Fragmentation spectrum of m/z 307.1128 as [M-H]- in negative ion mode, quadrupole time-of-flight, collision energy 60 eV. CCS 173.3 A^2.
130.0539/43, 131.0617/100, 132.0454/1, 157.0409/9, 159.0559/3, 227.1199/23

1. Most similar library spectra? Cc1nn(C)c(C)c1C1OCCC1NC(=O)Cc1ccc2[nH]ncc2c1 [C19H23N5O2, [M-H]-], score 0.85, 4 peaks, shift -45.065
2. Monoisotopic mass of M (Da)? 308.1195
3. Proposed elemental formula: C15H20N2O3S
4. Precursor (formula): C15H19N2O3S-
5. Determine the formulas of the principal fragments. 227.1199 C14H15N2O-; 157.0409 C9H5N2O-; 131.0617 C8H7N2-; 130.0539 C8H6N2-
6. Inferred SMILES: CC(C(=O)Nc1cccc2c1CCN2S(C)(=O)=O)C1CC1
7. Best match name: 2-cyclopropyl-N-(1-methanesulfonyl-2,3-dihydro-1H-indol-4-yl)propanamide
